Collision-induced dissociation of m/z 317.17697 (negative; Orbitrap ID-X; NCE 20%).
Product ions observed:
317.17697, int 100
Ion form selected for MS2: [M-H]-. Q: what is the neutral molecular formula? C20H22N4.
